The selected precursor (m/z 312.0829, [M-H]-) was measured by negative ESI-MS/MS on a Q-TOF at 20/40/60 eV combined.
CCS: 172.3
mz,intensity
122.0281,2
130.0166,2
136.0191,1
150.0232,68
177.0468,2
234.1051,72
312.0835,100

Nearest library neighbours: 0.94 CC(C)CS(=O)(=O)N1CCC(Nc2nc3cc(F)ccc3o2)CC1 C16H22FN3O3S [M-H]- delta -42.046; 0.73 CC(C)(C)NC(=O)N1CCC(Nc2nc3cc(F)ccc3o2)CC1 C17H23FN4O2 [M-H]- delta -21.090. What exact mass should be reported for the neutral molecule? 313.0896. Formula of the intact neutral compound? C13H16FN3O3S. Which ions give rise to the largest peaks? 234.1051 C12H13FN3O-. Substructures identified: sulfonamide; benzene ring; piperidine; aryl fluoride. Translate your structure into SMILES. n1c(NC2CCN(S(C)(=O)=O)CC2)oc2ccc(F)cc12.
